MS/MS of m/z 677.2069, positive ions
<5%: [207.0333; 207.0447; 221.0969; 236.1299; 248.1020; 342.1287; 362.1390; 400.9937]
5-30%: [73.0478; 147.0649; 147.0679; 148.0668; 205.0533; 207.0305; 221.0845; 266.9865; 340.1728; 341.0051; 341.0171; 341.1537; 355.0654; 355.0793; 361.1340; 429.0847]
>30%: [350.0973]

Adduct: [2M+Na]+
Formula: C16H16F3NO3
Fragments: 207.0447 C11H8FO3+; 147.0679 C9H9NO+
Name: 3-({1,1-difluorospiro[2.3]hexan-5-yl}formamido)-2-(4-fluorophenyl)propanoic acid
Smiles: O=C(NCC(C(=O)O)c1ccc(F)cc1)C1CC2(C1)CC2(F)F
Instrument: Bruker timsTOF Pro 2
Collision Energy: 20/40/60 eV combined
Ccs: 241.4
